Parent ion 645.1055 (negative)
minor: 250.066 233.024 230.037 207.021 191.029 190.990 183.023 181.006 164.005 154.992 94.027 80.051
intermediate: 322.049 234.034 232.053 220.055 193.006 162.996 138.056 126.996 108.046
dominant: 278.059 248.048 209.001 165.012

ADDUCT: [2M-H]-
FORMULA: C15H14ClNO5
SMILES: c1cc2c(cc1Cl)C=C(C(=O)N1CCOCC1C(=O)O)CO2
INSTRUMENT: Bruker timsTOF Pro 2
COLLISION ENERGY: 60 eV
CCS: 229.5
